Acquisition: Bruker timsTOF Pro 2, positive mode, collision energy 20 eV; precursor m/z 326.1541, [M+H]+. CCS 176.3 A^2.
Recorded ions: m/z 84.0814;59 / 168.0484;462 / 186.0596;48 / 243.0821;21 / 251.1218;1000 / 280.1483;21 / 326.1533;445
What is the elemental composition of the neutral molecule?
C15H23N3O3S
Groups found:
carboxylic acid, amide, secondary amine, pyrrolidine, thiazole
Structure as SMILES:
OC(=O)CNC1(C)CCN(C(=O)c2csc(CC(C)C)n2)C1
